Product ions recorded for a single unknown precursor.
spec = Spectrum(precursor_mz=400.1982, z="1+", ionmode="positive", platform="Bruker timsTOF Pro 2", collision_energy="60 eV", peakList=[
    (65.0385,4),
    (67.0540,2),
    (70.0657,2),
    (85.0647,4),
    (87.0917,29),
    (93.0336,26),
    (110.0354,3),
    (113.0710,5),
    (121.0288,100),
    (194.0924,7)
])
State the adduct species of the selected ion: [M+H]+. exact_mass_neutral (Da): 399.1907. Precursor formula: C20H26N5O4+. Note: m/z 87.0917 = C4H11N2+. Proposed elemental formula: C20H25N5O4. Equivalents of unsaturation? 11. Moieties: amide, phenol, urea, benzene ring, piperazine, pyrazole. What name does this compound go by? 4-(4-hydroxybenzoyl)-N-{1-[(oxolan-2-yl)methyl]-1H-pyrazol-4-yl}piperazine-1-carboxamide. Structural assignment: O=C(Nc1cnn(CC2CCCO2)c1)N1CCN(C(=O)c2ccc(O)cc2)CC1.
